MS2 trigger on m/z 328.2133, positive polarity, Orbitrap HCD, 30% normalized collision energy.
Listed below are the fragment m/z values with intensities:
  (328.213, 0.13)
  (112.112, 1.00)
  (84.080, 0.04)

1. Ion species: [M+H]+
2. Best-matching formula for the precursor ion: C18H26N5O+
3. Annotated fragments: 112.112 C7H14N+; 84.080 C5H10N+
4. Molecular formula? C18H25N5O
5. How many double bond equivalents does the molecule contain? 9
6. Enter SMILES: CCN1CCCC(NC(=O)c2cn(CCc3ccccc3)nn2)C1
